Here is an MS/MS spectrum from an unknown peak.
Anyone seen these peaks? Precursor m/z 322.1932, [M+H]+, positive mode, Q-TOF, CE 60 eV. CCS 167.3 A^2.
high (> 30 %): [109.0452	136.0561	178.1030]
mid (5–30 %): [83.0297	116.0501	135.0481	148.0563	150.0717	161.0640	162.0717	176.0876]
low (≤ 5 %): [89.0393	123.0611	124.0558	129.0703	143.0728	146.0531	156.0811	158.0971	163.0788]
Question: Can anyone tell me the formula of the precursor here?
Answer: C17H25FN3O2+
Question: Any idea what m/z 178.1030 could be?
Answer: C11H13FN+
Question: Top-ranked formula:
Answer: C17H24FN3O2
Question: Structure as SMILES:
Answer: COC1CC(C(N)=O)N(Cc2c(F)cccc2N2CCCC2)C1
